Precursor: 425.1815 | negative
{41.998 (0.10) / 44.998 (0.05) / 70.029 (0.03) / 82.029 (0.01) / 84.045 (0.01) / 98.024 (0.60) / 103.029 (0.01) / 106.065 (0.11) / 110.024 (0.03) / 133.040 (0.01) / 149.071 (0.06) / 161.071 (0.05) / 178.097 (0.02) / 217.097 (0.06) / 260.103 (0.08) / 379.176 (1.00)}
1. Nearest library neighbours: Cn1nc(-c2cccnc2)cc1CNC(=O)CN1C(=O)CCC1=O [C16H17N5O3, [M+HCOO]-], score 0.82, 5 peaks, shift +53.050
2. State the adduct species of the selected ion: [M+HCOO]-
3. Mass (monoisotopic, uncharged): 380.1848
4. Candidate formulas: C13H28N6O5S (-2.3 ppm), C18H28ClF3N2O (-2.4 ppm), C21H24N4O3 (-4.1 ppm); 37 CHNOPSFCl formulas within 5 ppm
5. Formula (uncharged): C21H24N4O3
6. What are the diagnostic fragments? 41.998 = cyanate
7. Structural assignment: O=C(CCNC(=O)C1CC(=O)N(Cc2ccccc2)C1)NCc1cccnc1
8. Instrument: Orbitrap ID-X
9. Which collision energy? NCE 15/20/60 merged
